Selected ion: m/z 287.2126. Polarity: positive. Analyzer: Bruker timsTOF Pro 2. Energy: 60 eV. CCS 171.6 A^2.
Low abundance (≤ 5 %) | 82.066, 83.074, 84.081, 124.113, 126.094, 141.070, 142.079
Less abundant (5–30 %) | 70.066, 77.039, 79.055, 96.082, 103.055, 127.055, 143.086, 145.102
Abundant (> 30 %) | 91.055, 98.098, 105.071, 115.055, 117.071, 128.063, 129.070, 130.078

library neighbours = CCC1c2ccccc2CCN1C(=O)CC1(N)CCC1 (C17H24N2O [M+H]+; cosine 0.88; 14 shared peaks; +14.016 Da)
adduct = [M+H]+
candidate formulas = C18H26N2O (+2.8 ppm), C16H31O2P (-2.9 ppm), C17H31ClO (-3.6 ppm), C8H24F2N8O (+4.2 ppm), C11H23FN8 (+8.2 ppm); 8 CHNOPSFCl formulas within 10 ppm
formula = C18H26N2O
diagnostic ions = 91.055 = benzyl/tropylium
groups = amide; tertiary amine; benzene ring; piperidine
smiles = CC(=O)NC1CCN(CC2CCc3ccccc3C2)CC1
name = N-{1-[(1,2,3,4-tetrahydronaphthalen-2-yl)methyl]piperidin-4-yl}acetamide
